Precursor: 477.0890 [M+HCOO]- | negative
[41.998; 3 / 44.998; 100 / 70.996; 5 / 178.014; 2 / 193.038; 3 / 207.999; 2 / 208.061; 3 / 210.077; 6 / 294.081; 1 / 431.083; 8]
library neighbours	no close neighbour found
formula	C21H21ClN2O4S
fragments	431.083 C21H20ClN2O4S-; 210.077 C10H12NO4-
diagnostic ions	41.998 = cyanate
groups	amide, methoxy, benzene ring, thiazole, aryl chloride
smiles	COc1cc(C(=O)NCCc2csc(-c3ccc(Cl)cc3)n2)cc(OC)c1OC
instrument	Orbitrap ID-X, MSn scans merged into one pseudo-MS2
collision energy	stepped or merged NCE 15/20/40/60
